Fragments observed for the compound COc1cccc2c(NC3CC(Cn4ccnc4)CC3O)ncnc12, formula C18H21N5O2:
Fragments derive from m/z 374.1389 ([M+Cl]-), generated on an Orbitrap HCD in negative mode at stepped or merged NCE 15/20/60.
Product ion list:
strong (>30%): 338.1625
medium (5-30%): 67.0296 159.0432 174.0667 186.0667 311.1512 374.1395
